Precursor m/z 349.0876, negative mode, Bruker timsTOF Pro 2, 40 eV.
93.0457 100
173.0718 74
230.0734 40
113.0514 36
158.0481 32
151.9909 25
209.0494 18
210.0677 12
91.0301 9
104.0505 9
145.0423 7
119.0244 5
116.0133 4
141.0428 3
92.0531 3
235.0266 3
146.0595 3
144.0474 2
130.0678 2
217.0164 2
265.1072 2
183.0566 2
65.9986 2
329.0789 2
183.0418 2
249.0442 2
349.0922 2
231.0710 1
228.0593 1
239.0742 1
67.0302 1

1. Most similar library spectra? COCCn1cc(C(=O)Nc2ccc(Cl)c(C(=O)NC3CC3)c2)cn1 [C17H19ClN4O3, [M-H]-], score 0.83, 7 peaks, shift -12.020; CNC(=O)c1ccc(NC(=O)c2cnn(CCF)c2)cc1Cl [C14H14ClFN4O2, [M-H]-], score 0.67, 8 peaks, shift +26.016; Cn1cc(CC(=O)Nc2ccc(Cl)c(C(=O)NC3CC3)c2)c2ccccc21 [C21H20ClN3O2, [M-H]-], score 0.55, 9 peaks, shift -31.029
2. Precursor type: [M-H]-
3. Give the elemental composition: C16H16ClFN4O2
4. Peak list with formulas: 230.0734 C12H9FN3O-, 173.0718 C10H9N2O-, 93.0457 C5H5N2-
5. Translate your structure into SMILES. c1c(C(=O)Nc2ccc(Cl)c(C(=O)NC3CC3)c2)cnn1CCF
6. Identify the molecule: N-[4-chloro-3-(cyclopropylcarbamoyl)phenyl]-1-(2-fluoroethyl)-1H-pyrazole-4-carboxamide
